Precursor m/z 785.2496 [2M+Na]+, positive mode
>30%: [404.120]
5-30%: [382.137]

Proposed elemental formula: C18H18F3N3O3. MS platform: Bruker timsTOF Pro 2. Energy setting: 40 eV. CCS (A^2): 256.8.
